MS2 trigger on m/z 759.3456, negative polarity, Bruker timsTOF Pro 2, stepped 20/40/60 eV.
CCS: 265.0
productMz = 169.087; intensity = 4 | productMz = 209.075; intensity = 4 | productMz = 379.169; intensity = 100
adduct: [2M-H]-
formula: C19H28N2O4S
fragments: 209.075 C10H13N2OS-, 169.087 C9H13O3-
smiles: C(C(=O)O)C(C)(CC(C)C)C(=O)N1CCCN(C(=O)c2ccsc2)CC1
